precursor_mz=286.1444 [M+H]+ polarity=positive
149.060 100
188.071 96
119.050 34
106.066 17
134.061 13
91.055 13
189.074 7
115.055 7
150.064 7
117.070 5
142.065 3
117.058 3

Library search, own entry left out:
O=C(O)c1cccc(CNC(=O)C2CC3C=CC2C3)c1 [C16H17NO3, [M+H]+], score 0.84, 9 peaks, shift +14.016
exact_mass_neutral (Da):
285.1365
Candidate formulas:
C12H22F3NOS (-1.0 ppm), C11H25Cl2N3O (-1.2 ppm), C17H19NO3 (+2.2 ppm), C11H20N5O2P (+5.8 ppm); 24 CHNOPSFCl formulas within 10 ppm
What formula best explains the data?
C17H19NO3
Informative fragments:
91.055 = benzyl/tropylium
Groups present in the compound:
ester, amide, methoxy, benzene ring
Candidate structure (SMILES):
COC(=O)c1cccc(CNC(=O)C2CC3C=CC2C3)c1
Which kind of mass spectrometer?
Bruker timsTOF Pro 2
Collision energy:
40 eV
CCS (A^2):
171.1
